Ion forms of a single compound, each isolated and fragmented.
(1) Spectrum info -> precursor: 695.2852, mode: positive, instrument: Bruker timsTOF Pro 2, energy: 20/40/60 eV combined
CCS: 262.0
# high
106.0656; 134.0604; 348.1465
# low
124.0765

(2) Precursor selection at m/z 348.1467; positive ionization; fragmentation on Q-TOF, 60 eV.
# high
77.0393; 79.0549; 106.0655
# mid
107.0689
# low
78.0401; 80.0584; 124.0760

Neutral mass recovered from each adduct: 347.1390 from 695.2852 as [2M+H]+; 347.1394 from 348.1467 as [M+H]+.
{"formula": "C19H17N5O2", "fragments": "from the [2M+H]+ precursor, 348.1465 C19H18N5O2+, 106.0656 C7H8N+", "name": "1-{3-[5-(3,5-dimethylpyridin-2-yl)-1,2,4-oxadiazol-3-yl]phenyl}-5-methyl-2,3-dihydro-1H-imidazol-2-one", "smiles": "Cc1cnc(-c2nc(-c3cccc(-n4c(C)c[nH]c4=O)c3)no2)c(C)c1"}
